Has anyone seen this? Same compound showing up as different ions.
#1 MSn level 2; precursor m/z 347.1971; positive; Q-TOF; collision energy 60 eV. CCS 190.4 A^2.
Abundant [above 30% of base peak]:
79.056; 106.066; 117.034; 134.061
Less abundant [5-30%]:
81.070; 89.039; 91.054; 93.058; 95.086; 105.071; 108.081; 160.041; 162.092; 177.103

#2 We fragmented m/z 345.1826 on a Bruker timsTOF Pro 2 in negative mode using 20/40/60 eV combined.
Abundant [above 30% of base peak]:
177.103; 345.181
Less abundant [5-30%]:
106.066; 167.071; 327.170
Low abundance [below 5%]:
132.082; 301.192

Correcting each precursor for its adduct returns 346.1898 from 347.1971 as [M+H]+, 346.1899 from 345.1826 as [M-H]-.
Best-fit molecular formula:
C19H26N2O4
What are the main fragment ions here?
from the [M-H]- precursor, 327.170 C19H23N2O3-; 177.103 C10H13N2O-; 167.071 C9H11O3-; 106.066 C7H8N-
Tentative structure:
CCNC(=O)c1ccc(NC(=O)CC2(C(=O)O)CCCCC2)c(C)c1
